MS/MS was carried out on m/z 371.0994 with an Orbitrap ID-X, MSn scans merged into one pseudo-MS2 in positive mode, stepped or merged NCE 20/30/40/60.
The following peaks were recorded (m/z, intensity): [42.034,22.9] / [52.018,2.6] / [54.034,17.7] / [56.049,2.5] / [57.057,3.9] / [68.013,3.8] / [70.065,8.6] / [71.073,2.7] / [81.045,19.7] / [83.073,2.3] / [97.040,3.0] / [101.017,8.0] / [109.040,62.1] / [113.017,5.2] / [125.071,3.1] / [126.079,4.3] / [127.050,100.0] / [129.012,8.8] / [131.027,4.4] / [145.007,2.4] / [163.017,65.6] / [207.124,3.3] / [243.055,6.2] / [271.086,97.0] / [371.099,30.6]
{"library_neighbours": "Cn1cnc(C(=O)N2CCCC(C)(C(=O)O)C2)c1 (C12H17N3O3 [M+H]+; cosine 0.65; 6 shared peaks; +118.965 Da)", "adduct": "[M+H]+", "formula": "C12H17F3N4O4S", "fragments": "271.086 C10H15N4O3S+; 81.045 C4H5N2+; 42.034 C2H4N+", "smiles": "Cn1cnc(S(=O)(=O)N2CCCN(C(=O)OCC(F)(F)F)CC2)c1"}
